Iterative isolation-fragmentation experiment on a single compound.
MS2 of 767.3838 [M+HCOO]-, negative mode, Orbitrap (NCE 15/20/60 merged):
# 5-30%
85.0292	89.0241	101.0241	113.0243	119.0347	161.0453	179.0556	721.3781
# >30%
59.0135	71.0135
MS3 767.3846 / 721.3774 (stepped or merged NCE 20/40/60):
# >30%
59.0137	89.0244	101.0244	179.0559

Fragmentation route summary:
C39H59O15-, minus CH2O2 gives C38H57O13-
Question: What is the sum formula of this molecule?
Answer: C38H58O13
Question: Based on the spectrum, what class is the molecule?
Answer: Triterpenoids
Question: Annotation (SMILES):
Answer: CC(=O)OC1C(O)CC2(C)C(CCC3(C)C2CC=C2C4C5(CCC(COC6OC(CO)C(O)C(O)C6O)(OC5=O)C4(C)O)C(O)CC23C)C1(C)C
